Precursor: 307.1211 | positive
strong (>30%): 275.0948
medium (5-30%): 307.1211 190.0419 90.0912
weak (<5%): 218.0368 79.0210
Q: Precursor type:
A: [M+H]+
Q: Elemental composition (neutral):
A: C16H19ClN2O2
Q: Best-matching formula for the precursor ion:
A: C16H20ClN2O2+
Q: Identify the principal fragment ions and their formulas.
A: 275.0948 C15H16ClN2O+, 190.0419 C11H9ClN+, 90.0912 C4H12NO+
Q: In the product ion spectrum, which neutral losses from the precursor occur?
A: CH4O (methanol) to 275.0948
Q: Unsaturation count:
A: 8
Q: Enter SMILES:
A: COCCCNC(=O)Cc1cccn1-c1cccc(Cl)c1
Q: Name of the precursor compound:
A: 2-[1-(3-chlorophenyl)-1H-pyrrol-2-yl]-N-(3-methoxypropyl)acetamide
Q: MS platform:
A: Orbitrap ID-X
Q: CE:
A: 15% (normalized)
